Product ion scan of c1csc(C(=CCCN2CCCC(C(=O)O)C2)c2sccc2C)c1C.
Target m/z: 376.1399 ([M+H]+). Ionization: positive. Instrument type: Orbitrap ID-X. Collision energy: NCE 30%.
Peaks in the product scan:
Product m/z: 111.0261, 123.0261, 125.0418, 130.0861, 137.0419, 142.0862, 149.0418, 151.0574, 166.0861, 168.1019, 213.0731, 214.0808, 247.0605, 278.1206, 376.1392
rel_int: 313, 58, 54, 25, 26, 102, 575, 74, 57, 112, 69, 59, 999, 342, 82
